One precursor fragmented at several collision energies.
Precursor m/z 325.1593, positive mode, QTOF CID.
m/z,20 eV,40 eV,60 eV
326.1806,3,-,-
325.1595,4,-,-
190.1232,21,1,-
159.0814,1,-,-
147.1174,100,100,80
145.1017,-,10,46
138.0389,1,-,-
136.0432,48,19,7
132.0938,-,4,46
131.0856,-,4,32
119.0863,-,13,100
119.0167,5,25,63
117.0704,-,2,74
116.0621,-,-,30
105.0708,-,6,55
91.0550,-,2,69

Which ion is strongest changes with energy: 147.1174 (C11H15+) at the low end, 119.0863 (C9H11+) at the high end.
Adduct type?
[M+H]+
Which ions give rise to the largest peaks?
190.1232 C12H16NO+, 147.1174 C11H15+, 145.1017 C11H13+, 136.0432 C4H10NO2S+, 132.0938 C10H12+, 131.0856 C10H11+, 119.0863 C9H11+, 119.0167 C4H7O2S+
What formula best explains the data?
C16H24N2O3S
What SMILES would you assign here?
Cc1cc(C)c(CCNC(=O)NCC2CS(=O)(=O)C2)c(C)c1
Common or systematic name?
3-[(1,1-dioxo-1lambda6-thietan-3-yl)methyl]-1-[2-(2,4,6-trimethylphenyl)ethyl]urea
